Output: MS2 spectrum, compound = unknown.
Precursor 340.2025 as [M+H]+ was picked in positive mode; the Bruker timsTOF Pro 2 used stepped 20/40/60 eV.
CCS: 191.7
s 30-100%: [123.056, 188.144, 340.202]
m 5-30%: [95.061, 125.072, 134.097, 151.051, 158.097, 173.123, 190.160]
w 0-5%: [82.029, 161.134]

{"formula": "C20H25N3O2", "smiles": "C1CN(C(=O)c2nc(C)c(C)[nH]c2=O)Cc2ccc(C(C)(C)C)cc21"}
